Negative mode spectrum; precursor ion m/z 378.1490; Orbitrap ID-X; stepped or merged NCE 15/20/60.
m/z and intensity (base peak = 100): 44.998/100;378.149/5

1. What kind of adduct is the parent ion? [M+HCOO]-
2. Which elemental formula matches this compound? C17H23N3O2S
3. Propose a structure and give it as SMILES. NC(=O)NCC1CCCN(C(=O)C2CCSc3ccccc32)C1
